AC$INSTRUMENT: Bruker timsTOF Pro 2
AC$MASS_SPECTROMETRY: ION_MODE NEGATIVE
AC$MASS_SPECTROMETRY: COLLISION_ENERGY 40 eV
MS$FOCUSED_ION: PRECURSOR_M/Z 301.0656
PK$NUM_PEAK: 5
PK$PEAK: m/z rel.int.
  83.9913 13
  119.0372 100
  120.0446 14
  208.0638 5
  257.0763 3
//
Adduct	[M-H]-
Candidate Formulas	C15H11F5O (-0.4 ppm), C23H10O (-1.0 ppm), C15H14N2O3S (+1.2 ppm), C12H13ClF2N4O (-5.7 ppm), C12H18N2O3S2 (-10.0 ppm); 60 CHNOPSFCl formulas within 10 ppm
Formula	C15H14N2O3S
Rdbe	10
Groups	carboxylic acid, amide, benzene ring, thiazole
Smiles	O=C(O)c1cccc(C(=O)NC(c2nccs2)C2CC2)c1
Name	3-{[cyclopropyl(1,3-thiazol-2-yl)methyl]carbamoyl}benzoic acid
